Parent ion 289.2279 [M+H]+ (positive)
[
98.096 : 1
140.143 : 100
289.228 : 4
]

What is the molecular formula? C18H28N2O
What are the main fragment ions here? 140.143 C9H18N+
Compound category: Organic acids and derivatives > Carboxylic acids and derivatives > Amino acids, peptides, and analogues
Identify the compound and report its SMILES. CCCCN1CCCCC1C(=O)Nc1c(C)cccc1C
Known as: Levobupivacaine
Which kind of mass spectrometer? Orbitrap ID-X
Energy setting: NCE 30%
